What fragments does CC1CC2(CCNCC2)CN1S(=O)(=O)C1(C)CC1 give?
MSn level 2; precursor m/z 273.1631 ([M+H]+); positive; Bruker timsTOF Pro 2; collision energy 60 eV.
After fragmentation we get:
77.039[2.6] C6H5+ | 79.055[4.3] C6H7+ | 80.050[6.3] C5H6N+ | 81.058[4.4] C5H7N+ | 81.071[2.2] C6H9+ | 82.066[11.0] C5H8N+ | 93.071[2.3] C7H9+ | 94.066[14.1] C6H8N+ | 95.074[2.3] C6H9N+ | 96.081[30.2] C6H10N+ |
98.097[6.3] C6H12N+ | 108.082[4.8] C7H10N+ | 110.097[15.2] C7H12N+ | 122.097[2.7] C8H12N+ | 139.124[100.0] C8H15N2+ | 153.139[14.2] C9H17N2+
Collision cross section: 167.8
